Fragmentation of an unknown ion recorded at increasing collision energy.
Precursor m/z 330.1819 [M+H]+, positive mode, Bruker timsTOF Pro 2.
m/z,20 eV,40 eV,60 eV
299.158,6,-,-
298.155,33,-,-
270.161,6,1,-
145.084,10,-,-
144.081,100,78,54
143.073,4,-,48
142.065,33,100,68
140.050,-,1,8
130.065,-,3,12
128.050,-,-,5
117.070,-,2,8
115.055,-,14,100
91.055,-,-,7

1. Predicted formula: C18H23N3O3
2. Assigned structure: COC(OC)C(=O)N1CCN(Cc2cnc3ccccc3c2)CC1
